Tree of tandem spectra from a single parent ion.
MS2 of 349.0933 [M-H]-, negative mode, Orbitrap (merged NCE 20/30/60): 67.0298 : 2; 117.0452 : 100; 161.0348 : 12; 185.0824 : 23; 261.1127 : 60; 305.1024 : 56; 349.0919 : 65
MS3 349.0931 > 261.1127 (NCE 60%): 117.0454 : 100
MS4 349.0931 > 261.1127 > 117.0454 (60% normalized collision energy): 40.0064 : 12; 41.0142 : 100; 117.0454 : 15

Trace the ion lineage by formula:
C18H13N4O4- -(C2O4)-> C16H13N4-
formula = C18H14N4O4
smiles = O=C(O)c1ccc(Nc2nccc(Nc3cccc(C(=O)O)c3)n2)cc1
